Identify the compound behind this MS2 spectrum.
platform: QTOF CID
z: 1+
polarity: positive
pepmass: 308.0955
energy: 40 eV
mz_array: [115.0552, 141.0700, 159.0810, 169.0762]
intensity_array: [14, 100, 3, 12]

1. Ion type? [M+H]+
2. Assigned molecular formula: C15H17NO4S
3. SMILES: Cc1ccc2cc(S(=O)(=O)N(C)C(C)C(=O)O)ccc2c1
